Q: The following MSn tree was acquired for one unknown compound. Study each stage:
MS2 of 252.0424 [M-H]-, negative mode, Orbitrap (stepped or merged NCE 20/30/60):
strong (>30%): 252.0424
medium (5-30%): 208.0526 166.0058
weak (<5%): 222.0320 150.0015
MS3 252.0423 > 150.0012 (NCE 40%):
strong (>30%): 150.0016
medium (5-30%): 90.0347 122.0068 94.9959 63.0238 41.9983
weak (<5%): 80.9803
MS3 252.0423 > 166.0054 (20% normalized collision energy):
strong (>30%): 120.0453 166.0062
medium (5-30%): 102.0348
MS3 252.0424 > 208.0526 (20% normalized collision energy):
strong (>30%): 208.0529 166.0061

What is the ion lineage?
C12H11ClNO3- -(C4H6O2)-> C8H5ClNO-
C12H11ClNO3- -(CO2)-> C11H11ClNO-
FORMULA	C12H12ClNO3
SMILES	O=C(O)C1CC(=O)N(Cc2ccccc2Cl)C1
